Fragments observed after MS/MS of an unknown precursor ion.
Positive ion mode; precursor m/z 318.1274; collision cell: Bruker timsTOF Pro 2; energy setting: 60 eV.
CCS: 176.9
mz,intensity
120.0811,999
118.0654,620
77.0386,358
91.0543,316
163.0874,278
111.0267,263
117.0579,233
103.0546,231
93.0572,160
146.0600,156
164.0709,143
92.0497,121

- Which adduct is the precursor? [M+H]+
- Which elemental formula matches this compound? C16H19N3O2S
- Any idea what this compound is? 3-[(1-{[2-(thiophen-2-yl)ethyl]carbamoyl}ethyl)amino]benzamide
- Predicted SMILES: CC(Nc1cccc(C(N)=O)c1)C(=O)NCCc1cccs1
